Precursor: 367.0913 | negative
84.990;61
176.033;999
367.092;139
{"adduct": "[M-H]-", "candidate_formulas": "C17H15F3N2O4 (+0.5 ppm), C14H20Cl2F2N4O (+1.0 ppm), C14H19ClF6O2 (+2.2 ppm); 139 CHNOPSFCl formulas within 10 ppm", "formula": "C17H15F3N2O4", "rdbe": "10", "smiles": "O=C(NCCc1ccc2c(c1)OCO2)Nc1ccc(OC(F)(F)F)cc1", "instrument": "Bruker timsTOF Pro 2", "collision_energy": "20 eV", "ccs": "187.1"}
